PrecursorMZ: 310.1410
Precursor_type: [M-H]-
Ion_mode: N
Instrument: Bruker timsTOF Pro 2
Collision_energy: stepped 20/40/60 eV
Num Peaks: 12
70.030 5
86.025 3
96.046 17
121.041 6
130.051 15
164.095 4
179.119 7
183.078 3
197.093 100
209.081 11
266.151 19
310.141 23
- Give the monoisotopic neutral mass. 311.1481
- MolecularFormula: C14H21N3O5
- Report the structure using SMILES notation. CC(C)(C)c1noc(CCC(=O)N2CCOCC2C(=O)O)n1
